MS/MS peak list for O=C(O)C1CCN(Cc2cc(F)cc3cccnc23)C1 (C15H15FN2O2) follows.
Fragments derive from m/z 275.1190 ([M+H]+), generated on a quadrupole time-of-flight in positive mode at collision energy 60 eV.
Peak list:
83.030, int 3
107.030, int 7
109.045, int 3 (C7H6F+)
113.039, int 11 (C9H5+)
120.038, int 2
132.038, int 2
133.045, int 76
134.042, int 33
140.050, int 47 (C10H6N+)
158.041, int 7 (C10H5FN+)
159.048, int 33 (C10H6FN+)
160.056, int 100 (C10H7FN+)
Collision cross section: 157.1
